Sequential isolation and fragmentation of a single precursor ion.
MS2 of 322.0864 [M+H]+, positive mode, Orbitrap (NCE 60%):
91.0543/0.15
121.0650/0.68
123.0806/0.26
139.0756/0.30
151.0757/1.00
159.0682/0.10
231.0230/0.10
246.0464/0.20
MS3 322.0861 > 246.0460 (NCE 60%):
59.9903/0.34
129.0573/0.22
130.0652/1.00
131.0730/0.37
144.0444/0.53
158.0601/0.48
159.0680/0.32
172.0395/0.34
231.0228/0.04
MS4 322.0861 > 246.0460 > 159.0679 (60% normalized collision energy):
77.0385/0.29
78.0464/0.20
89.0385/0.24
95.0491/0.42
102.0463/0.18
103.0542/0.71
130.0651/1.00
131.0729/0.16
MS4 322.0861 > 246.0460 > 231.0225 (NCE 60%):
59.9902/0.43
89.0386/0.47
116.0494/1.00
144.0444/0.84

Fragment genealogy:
C14H16N3O4S+ -(C2H6NO2)-> C12H10N2O2S+ -(CH3)-> C11H7N2O2S+
{"formula": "C14H15N3O4S", "class": "Diazines / Pyrimidines and pyrimidine derivatives", "smiles": "COc1ccc(OC)c(-c2cc(=O)[nH]c(=S)n2CC(N)=O)c1"}
